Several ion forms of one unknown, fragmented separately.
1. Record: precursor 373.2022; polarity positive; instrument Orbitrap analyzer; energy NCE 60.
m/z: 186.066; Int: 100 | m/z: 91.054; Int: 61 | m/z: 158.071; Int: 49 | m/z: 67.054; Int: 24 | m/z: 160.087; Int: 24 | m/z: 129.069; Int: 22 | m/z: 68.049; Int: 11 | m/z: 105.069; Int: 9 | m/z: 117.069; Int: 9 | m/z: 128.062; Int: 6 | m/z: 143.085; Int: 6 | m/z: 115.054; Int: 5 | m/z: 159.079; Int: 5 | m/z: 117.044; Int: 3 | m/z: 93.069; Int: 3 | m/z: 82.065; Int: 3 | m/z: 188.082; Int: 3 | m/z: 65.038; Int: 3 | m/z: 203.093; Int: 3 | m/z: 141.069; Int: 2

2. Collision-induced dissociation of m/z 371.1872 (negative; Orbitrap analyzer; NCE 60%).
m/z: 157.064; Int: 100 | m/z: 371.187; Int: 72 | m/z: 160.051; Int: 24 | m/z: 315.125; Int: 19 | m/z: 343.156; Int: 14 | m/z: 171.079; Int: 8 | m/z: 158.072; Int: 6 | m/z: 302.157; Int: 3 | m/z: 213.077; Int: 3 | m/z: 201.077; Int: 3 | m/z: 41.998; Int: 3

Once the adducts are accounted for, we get 372.1949 from 373.2022 as [M+H]+, 372.1945 from 371.1872 as [M-H]-.
FORMULA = C23H24N4O
FRAGMENTS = from the [M+H]+ precursor, 186.066 C10H8N3O+; 160.087 C9H10N3+; 158.071 C9H8N3+; 91.054 C7H7+; 67.054 C5H7+
SMILES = C12CCC(CC(c3ccccc3)C1)N2C(=O)c1ccc(-c2n[nH]c(C)n2)cc1
NAME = (1R,3R,5S)-8-[4-(5-methyl-4H-1,2,4-triazol-3-yl)benzoyl]-3-phenyl-8-azabicyclo[3.2.1]octane
